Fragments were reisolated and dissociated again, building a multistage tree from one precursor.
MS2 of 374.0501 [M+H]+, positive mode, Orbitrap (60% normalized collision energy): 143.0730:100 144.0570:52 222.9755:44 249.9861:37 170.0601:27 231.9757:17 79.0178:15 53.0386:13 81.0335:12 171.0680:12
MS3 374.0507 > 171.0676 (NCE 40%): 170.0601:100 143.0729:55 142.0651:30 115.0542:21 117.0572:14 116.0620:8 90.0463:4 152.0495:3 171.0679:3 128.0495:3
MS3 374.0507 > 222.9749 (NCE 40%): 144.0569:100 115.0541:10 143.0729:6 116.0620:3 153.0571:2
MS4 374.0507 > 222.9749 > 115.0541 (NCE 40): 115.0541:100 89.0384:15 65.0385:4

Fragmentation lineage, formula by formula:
C17H17BrN3O2+ -(C6H8BrN2O)-> C11H9NO+
Formula	C17H16BrN3O2
Smiles	Cc1cc(C)n(Cc2ccc(C(=O)Nc3cccc(Br)c3)o2)n1
